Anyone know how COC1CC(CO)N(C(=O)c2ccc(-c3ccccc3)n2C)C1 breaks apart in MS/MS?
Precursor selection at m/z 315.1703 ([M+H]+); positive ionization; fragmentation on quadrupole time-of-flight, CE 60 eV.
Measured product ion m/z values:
m/z: 89.040, ab: 2 | m/z: 115.055, ab: 100 | m/z: 127.055, ab: 2 | m/z: 128.063, ab: 6 | m/z: 129.071, ab: 12 | m/z: 154.066, ab: 3 | m/z: 156.081, ab: 3 | m/z: 184.076, ab: 23
